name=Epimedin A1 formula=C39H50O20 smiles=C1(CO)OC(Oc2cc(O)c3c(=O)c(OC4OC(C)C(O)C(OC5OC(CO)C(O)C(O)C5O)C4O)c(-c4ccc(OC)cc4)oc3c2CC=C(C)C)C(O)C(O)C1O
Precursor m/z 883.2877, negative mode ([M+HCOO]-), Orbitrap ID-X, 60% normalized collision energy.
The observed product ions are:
short (0-5%) at m/z 217.049,267.029,311.055,366.110 [C21H18O6-].
medium (5-30%) at m/z 281.044,296.031,297.039,309.039,323.091,351.086.
tall (30-100%) at m/z 352.094,367.117 [C21H19O6-].
